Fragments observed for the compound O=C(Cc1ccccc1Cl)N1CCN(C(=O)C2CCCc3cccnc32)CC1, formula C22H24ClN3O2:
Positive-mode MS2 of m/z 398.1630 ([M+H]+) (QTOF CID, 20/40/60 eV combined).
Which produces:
         m/z    Intensity          Ion
      87.093            5     C4H11N2+
     117.058           20       C8H7N+
     130.066            4       C9H8N+
     132.082           66      C9H10N+
     160.077           30    C10H10NO+
     239.096            6 C12H16ClN2O+
     246.161            3   C14H20N3O+
     398.164          100 C22H25ClN3O2+
CCS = 183.4
